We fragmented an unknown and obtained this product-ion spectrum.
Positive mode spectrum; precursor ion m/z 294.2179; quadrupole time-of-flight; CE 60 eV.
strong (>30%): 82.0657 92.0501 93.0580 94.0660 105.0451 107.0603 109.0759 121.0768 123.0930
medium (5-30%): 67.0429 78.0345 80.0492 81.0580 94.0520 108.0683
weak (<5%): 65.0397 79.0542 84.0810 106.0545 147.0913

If [M+H]+ is correct, the neutral compound is 294.2179 - 1.0073 = 293.2106 Da.
8 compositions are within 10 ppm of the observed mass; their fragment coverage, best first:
C16H27N3O2 +1.0 ppm, 100%
C9H24FN9O +6.3 ppm, 31%
C9H27N9S -1.3 ppm, 14%
C14H26F3N3 +9.3 ppm, 14%
Top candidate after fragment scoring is C16H27N3O2 at +1.0 ppm with RDBE 5.
Peak-by-peak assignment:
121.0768 C7H9N2+, loss of C9H19NO2
109.0759 C6H9N2+, loss of C10H19NO2
107.0603 C6H7N2+, loss of C10H21NO2
94.0660 C6H8N+, loss of C10H20N2O2
93.0580 C6H7N+, loss of C10H21N2O2
92.0501 C6H6N+, loss of C10H22N2O2
82.0657 C5H8N+, loss of C11H20N2O2
Possible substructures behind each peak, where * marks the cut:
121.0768 *Cc1ccc(N(*)C)nc1
109.0759 *c1ccc(N(*)C)nc1
107.0603 *c1ccc(N(*)C)nc1
94.0660 *Cc1ccc(*)nc1
Candidate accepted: CN(c1ccc(CN2CC(OC)CC2CO)cn1)C(C)C, C16H27N3O2.
